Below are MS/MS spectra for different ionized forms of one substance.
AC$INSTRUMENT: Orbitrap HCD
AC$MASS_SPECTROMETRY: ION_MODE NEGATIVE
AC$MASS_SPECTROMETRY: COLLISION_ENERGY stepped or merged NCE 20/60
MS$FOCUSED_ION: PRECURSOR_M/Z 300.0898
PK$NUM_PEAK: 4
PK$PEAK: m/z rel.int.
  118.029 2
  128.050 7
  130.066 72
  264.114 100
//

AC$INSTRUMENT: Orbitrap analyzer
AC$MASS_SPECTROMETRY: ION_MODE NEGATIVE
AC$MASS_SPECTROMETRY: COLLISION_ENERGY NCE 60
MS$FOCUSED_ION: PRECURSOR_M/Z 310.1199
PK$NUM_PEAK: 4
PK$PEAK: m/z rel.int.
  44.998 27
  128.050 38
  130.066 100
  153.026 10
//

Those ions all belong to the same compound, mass 265.1204 from 300.0898 as [M+Cl]-, 265.1217 from 310.1199 as [M+HCOO]-.
- What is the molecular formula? C16H15N3O
- Which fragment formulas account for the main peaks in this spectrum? from the [M+Cl]- precursor, 264.114 C16H14N3O-, 130.066 C9H8N-, 128.050 C9H6N-
- Predicted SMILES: c1cncc(NC(=O)C(C)c2cccc(C#N)c2)c1C
